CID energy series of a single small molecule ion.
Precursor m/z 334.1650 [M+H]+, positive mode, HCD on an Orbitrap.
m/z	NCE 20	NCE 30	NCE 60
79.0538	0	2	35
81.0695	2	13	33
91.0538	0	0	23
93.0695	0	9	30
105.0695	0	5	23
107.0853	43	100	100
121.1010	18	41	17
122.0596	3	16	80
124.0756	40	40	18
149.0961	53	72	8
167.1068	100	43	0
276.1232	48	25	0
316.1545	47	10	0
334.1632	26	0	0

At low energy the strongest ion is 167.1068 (C10H15O2+), but at high energy 107.0853 (C8H11+) outgrows it.
{"fragments": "316.1545 C18H22NO4+, 276.1232 C15H18NO4+, 167.1068 C10H15O2+, 149.0961 C10H13O+, 124.0756 C7H10NO+, 122.0596 C7H8NO+, 121.1010 C9H13+, 107.0853 C8H11+", "formula": "C18H23NO5", "smiles": "C1(C)(C)CC2(CCO1)OC(=O)CC2C(=O)Nc1ccc(OC)cc1"}
